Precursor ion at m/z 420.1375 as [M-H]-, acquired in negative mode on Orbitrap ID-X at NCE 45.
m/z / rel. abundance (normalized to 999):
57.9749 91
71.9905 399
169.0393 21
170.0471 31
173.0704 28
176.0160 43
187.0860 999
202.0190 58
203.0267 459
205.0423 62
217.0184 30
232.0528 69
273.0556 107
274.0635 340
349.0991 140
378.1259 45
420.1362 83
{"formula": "C23H23N3O3S", "smiles": "CCN1C(=O)COc2ccc(-c3csc(NC(=O)CCc4ccc(C)cc4)n3)cc21"}
